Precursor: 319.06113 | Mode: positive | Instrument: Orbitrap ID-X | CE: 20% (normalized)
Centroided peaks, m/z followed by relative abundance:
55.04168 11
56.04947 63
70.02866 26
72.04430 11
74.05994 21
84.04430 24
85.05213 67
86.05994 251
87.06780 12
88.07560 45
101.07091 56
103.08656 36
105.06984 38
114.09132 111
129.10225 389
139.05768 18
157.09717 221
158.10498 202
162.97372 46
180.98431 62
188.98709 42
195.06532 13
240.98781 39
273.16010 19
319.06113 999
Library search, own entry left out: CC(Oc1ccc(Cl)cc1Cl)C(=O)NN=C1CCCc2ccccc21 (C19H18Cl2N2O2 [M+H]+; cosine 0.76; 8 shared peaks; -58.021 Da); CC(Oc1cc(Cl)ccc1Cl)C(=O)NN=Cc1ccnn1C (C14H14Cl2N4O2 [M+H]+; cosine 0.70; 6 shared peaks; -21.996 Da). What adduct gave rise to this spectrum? [M+H]+. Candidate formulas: C13H16Cl2N2O3 (+0.2 ppm), C10H4F2N10O (+0.3 ppm), C12H15F5S2 (+1.0 ppm), C8H14F3N4O2PS (+3.6 ppm), C13H12F2O7 (-3.9 ppm); 44 CHNOPSFCl formulas within 5 ppm. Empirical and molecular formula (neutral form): C13H16Cl2N2O3. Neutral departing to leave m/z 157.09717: C6H4Cl2O. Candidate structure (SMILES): CC(Oc1ccc(Cl)cc1Cl)C(=O)NN1CCOCC1.
